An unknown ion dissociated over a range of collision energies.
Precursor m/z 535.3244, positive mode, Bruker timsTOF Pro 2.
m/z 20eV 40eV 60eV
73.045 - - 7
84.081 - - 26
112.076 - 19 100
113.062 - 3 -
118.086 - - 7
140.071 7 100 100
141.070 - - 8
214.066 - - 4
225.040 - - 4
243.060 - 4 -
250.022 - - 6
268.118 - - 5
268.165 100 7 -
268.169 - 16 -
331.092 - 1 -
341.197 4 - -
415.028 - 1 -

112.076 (C6H10NO+) becomes the base peak at high energy, while 268.165 (C13H22N3O3+) holds that role at low energy.
{"adduct": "[2M+H]+", "fragments": "268.165 C13H22N3O3+; 140.071 C7H10NO2+; 112.076 C6H10NO+; 84.081 C5H10N+", "formula": "C13H21N3O3", "smiles": "CC1CC(=O)NCCN1C(=O)CN1CCCCC1=O"}
